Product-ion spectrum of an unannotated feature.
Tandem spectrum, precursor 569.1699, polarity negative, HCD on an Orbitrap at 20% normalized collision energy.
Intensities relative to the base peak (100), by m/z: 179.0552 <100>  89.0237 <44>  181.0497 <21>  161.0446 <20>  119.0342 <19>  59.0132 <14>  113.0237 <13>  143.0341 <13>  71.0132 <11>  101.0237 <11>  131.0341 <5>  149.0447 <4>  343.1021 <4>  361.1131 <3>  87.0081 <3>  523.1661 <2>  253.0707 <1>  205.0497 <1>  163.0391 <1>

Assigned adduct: [M+HCOO]-. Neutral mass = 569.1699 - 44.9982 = 524.1717 Da.
Candidates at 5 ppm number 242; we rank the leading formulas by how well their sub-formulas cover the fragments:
C23H26F2N4O8 -0.3 ppm, 99%
C19H22F6N8O3 -0.4 ppm, 99%
C21H32O15 -4.6 ppm, 98%
Coverage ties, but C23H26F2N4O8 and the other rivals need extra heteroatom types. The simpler C21H32O15 is right (-4.6 ppm; RDBE 6).
Fragment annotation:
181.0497 C9H9O4-, loss of C13H24O13
179.0552 C6H11O6-, loss of C16H22O11
161.0446 C6H9O5-, loss of C16H24O12
119.0342 C4H7O4-, loss of C18H26O13
89.0237 C3H5O3-, loss of C19H28O14
What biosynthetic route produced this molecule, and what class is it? Terpenoids > Monoterpenoids
Assigned: Rehmannioside A / C21H32O15 / OCC1OC(OCC2OC(OC3OC=CC4C(O)C5OC5(CO)C34)C(O)C(O)C2O)C(O)C(O)C1O
The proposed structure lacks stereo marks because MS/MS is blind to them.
